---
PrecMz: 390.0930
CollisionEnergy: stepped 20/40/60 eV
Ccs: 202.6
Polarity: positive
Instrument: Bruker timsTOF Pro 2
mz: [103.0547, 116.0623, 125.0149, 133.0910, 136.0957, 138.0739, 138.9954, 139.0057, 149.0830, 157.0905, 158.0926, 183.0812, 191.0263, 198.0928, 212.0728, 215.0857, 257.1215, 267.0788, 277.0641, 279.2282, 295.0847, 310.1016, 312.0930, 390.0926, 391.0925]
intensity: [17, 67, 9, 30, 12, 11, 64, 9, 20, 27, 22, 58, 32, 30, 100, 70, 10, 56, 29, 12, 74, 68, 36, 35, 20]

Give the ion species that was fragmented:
[M+H]+
Possible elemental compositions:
C20H20ClNO3S (+1.2 ppm), C18H16FN3O4S (+3.0 ppm), C9H17ClF5N5O4 (-8.2 ppm), C17H22Cl2FN3S (-9.8 ppm), C23H16ClNO3 (+9.9 ppm); 163 CHNOPSFCl formulas within 10 ppm
Elemental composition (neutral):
C20H20ClNO3S
Proposed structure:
Cc1c(CS(C)(=O)=O)cccc1NCc1ccc(-c2ccccc2Cl)o1
